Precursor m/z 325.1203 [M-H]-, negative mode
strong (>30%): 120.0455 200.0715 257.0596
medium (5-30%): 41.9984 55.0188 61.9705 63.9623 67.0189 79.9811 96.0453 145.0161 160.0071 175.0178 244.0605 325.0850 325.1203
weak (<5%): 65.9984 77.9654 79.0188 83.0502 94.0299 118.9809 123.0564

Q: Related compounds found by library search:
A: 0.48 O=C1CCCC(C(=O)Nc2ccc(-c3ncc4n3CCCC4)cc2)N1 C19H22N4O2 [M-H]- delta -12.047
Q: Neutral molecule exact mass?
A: 326.1267
Q: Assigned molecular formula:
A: C18H18N2O4
Q: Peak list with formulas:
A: 200.0715 C12H10NO2-, 120.0455 C7H6NO-, 41.9984 CNO-
Q: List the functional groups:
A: amide, imide, benzene ring, furan
Q: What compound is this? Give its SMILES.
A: c1ccc(CN2C(=O)c3ccc(C(=O)NCC(C)C)cc3C2=O)o1
Q: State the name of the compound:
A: 2-(2-furylmethyl)-N-isobutyl-1,3-dioxo-5-isoindolinecarboxamide
Q: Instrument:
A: Orbitrap ID-X, MSn scans merged into one pseudo-MS2
Q: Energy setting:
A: NCE 20/30/40/60 merged
